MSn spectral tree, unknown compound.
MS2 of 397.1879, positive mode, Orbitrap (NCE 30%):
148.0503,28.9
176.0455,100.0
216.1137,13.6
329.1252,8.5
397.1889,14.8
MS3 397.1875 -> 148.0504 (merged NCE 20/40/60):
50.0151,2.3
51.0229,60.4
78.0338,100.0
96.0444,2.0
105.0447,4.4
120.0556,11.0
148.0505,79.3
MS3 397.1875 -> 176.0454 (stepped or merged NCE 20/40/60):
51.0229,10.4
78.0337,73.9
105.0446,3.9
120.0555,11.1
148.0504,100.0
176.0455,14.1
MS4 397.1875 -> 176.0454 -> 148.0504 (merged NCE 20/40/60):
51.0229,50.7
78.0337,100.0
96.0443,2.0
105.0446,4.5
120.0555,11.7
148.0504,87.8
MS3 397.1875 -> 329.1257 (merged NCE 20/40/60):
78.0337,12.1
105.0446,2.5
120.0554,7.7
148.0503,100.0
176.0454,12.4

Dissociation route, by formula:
C21H25N4O4+ -(C14H19NO3)-> C7H6N3O+
C21H25N4O4+ -(C13H19NO2)-> C8H6N3O2+ -(CO)-> C7H6N3O+
C21H25N4O4+ -(C5H8)-> C16H17N4O4+
What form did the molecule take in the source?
[M+H]+
Provide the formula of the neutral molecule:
C21H24N4O4
Proper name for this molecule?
2-{3-CYCLOPENTYL-2-OXO-1H,2H,3H-IMIDAZO[4,5-B]PYRIDIN-1-YL}-N-(2,5-DIMETHOXYPHENYL)ACETAMIDE
Molecular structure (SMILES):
COc1ccc(OC)c(NC(=O)Cn2c(=O)n(C3CCCC3)c3ncccc32)c1
